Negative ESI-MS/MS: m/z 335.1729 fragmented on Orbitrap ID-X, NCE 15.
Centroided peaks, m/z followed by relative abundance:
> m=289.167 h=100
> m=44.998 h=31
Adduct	[M+HCOO]-
Neutral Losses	CH2O2 (formic acid from the adduct) to 289.167
Formula	C15H22N4O2
Smiles	CC1CC1C(=O)NC1CCOCC1Nc1ccnc(C)n1
